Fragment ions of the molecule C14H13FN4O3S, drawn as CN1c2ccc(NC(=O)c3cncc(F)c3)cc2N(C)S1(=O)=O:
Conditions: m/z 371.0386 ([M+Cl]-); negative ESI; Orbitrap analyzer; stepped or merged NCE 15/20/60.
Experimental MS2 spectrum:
ABUNDANT, over 30%: 96.025 [C5H3FN-], 271.100 [C14H12FN4O-], 335.062 [C14H12FN4O3S-] | LESS ABUNDANT, 5 to 30%: 146.072 [C8H8N3-], 172.051, 255.068 [C13H8FN4O-] | LOW ABUNDANCE, up to 5%: 158.035, 174.066 [C9H8N3O-]
